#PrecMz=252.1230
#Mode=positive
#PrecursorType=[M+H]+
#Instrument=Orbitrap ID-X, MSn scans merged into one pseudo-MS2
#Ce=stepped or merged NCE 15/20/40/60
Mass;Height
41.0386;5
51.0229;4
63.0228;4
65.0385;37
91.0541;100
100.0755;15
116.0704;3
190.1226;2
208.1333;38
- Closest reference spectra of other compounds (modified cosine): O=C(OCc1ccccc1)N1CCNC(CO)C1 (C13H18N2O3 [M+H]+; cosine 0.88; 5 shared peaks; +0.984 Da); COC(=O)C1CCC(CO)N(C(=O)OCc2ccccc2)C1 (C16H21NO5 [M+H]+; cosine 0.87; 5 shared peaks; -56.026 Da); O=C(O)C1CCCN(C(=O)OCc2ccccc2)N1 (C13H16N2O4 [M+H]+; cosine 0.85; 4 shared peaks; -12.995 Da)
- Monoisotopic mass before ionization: 251.1158
- What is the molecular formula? C13H17NO4
- What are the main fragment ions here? 208.1333 C12H18NO2+, 100.0755 C5H10NO+, 91.0541 C7H7+, 65.0385 C5H5+, 41.0386 C3H5+
- Structure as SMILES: O=C(OCc1ccccc1)N1CC(O)CC1CO
